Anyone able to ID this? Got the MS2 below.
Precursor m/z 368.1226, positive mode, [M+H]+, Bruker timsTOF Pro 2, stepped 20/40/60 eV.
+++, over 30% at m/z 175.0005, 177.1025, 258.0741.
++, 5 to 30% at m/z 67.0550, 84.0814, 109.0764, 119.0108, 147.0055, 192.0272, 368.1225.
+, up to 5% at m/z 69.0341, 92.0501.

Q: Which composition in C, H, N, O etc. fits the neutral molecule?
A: C17H16F3N3O3
Q: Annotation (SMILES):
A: O=C(NC1(c2noc(C3CC3)n2)CCCC1)c1cc(F)c(F)c(O)c1F
